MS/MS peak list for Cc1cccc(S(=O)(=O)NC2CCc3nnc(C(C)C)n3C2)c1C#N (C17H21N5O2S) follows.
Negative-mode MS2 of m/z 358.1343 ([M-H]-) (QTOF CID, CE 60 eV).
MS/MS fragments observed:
HIGH [over 30%]: 131.062 [C8H7N2-] | MID [5 to 30%]: 108.058 [C5H6N3-]; 109.066; 116.051 [C8H6N-]; 124.089 [C6H10N3-]; 132.045 | LOW [up to 5%]: 134.072 [C7H8N3-]; 150.102 [C8H12N3-]
CCS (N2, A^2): 186.7
